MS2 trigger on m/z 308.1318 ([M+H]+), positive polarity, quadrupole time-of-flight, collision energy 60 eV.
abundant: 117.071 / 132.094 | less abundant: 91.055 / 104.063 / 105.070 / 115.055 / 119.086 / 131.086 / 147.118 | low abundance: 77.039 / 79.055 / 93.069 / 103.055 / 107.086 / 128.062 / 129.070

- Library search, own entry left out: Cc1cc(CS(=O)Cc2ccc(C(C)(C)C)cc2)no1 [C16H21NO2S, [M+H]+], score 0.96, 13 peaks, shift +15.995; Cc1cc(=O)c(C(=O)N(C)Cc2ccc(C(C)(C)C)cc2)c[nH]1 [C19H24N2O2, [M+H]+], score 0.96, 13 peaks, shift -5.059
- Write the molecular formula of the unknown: C16H21NO3S
- Label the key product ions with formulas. 132.094 C10H12+, 117.071 C9H9+, 91.055 C7H7+
- Canonical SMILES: Cc1cc(CS(=O)(=O)Cc2ccc(C(C)(C)C)cc2)on1
- Name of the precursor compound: 5-{[(4-tert-butylphenyl)methanesulfonyl]methyl}-3-methyl-1,2-oxazole
